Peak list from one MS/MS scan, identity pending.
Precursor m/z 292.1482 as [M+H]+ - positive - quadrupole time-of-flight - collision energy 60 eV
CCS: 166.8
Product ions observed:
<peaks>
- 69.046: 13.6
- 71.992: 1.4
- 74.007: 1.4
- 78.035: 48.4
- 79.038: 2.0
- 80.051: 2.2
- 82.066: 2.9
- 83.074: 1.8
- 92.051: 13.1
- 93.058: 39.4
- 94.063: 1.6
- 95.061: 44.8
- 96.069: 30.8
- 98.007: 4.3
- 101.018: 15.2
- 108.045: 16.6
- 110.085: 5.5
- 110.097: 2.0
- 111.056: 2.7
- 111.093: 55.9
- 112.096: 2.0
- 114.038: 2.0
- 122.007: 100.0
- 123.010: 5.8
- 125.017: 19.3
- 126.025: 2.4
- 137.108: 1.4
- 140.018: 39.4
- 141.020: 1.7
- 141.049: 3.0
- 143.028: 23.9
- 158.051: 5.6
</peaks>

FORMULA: C15H21N3OS
SMILES: CC(C)c1cnc(S(=O)Cc2ccccn2)n1C(C)C
